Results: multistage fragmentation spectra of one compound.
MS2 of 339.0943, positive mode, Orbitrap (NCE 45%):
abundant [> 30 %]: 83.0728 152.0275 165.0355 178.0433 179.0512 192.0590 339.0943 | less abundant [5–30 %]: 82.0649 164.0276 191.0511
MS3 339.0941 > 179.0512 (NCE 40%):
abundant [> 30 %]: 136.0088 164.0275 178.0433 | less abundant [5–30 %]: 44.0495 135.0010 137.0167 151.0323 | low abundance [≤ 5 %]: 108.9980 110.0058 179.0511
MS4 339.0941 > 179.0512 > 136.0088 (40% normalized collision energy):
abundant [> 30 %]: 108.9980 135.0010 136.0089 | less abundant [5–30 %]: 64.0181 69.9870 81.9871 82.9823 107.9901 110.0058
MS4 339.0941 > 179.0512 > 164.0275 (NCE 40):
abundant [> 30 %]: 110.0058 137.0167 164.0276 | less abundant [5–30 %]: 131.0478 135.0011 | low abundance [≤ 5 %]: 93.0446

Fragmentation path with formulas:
C14H19N4O2S2+ -(C6H10NO2S)-> C8H9N3S+ -(C2H5N)-> C6H4N2S+
C14H19N4O2S2+ -(C6H10NO2S)-> C8H9N3S+ -(CH3)-> C7H6N3S+
adduct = [M+H]+
formula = C14H18N4O2S2
smiles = O=S(=O)(C1CC1)N1CCCN(c2ncnc3sccc23)CC1
